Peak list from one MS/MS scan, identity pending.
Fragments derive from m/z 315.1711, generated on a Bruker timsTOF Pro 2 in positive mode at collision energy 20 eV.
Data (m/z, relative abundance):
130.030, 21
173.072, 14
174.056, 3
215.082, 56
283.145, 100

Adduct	[M+H]+
Neutral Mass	314.1630
Precursor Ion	C18H23N2O3+
Fragments	283.145 C17H19N2O2+; 215.082 C12H11N2O2+; 130.030 C8H4NO+
Neutral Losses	CH4O (methanol) to 283.145
Formula	C18H22N2O3
Rdbe	9
Groups	amide; methoxy; nitrile; benzene ring; morpholine
Smiles	COC1CCCC1C1COCCN1C(=O)c1ccc(C#N)cc1
Name	4-[3-(2-methoxycyclopentyl)morpholine-4-carbonyl]benzonitrile
